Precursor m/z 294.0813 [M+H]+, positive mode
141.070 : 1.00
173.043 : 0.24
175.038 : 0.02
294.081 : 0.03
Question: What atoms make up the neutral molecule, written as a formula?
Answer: C15H11N5S
Question: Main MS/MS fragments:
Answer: 173.043 C11H9S+, 141.070 C11H9+
Question: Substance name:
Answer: 6-{[(naphthalen-1-yl)methyl]sulfanyl}-[1,2,3,4]tetrazolo[1,5-b]pyridazine
Question: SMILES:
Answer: c1ccc2c(CSc3ccc4nnnn4n3)cccc2c1
Question: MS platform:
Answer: Bruker timsTOF Pro 2
Question: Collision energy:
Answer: 20 eV
Question: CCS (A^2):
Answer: 171.5
